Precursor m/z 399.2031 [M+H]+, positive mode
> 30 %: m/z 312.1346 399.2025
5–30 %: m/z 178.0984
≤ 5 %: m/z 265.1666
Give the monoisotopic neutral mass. 398.1954. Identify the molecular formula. C21H26N4O4. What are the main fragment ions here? 312.1346 C17H18N3O3+, 265.1666 C13H21N4O2+, 178.0984 C9H12N3O+. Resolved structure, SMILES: Cc1cccc(C(=O)NCC2CCn3ncc(C(=O)N4CCOCC4)c3C2)c1O. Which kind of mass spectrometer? Bruker timsTOF Pro 2. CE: 20 eV. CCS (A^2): 193.3.
